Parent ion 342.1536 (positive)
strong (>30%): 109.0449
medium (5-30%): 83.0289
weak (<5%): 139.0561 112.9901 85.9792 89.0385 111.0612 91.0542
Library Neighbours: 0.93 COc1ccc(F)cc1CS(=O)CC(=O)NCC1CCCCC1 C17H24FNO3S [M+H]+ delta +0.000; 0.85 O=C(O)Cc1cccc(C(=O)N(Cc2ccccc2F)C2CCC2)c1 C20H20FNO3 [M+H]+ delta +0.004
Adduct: [M+H]+
Candidate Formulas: C17H24FNO3S (+0.7 ppm), C13H24FNO8 (-6.7 ppm), C14H28FNO3S2 (-9.2 ppm); 44 CHNOPSFCl formulas within 10 ppm
Formula: C17H24FNO3S
Precursor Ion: C17H25FNO3S+
Rdbe: 6
Smiles: COc1ccc(F)cc1CS(=O)CC(=O)NC1CCC(C)CC1
Name: 2-[(5-fluoro-2-methoxyphenyl)methanesulfinyl]-N-(4-methylcyclohexyl)acetamide
Instrument: Bruker timsTOF Pro 2
Collision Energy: 60 eV
Ccs: 178.7
